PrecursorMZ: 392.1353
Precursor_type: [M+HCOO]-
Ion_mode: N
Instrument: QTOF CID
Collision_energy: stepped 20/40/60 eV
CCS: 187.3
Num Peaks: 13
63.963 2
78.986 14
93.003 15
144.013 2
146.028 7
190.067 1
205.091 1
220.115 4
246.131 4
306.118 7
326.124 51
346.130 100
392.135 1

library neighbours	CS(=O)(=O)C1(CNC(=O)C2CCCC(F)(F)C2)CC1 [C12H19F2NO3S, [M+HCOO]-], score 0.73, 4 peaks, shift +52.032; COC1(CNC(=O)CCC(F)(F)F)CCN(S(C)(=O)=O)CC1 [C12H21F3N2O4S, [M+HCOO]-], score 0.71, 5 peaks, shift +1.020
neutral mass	347.1367
candidate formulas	C10H23ClFN5O5 (-0.2 ppm), C16H23F2NO3S (+1.2 ppm), C11H27ClFN5S2 (-2.7 ppm), C11H18FN7O5 (+5.0 ppm), C13H23Cl2N7 (-6.1 ppm); 65 CHNOPSFCl formulas within 10 ppm
formula	C16H23F2NO3S
fragments	346.130 C16H22F2NO3S-, 93.003 C2H5O2S-, 78.986 CH3O2S-
groups	amide; sulfone; benzene ring; aryl fluoride
smiles	CC(C)(C)C(NC(=O)CCCS(C)(=O)=O)c1ccc(F)cc1F
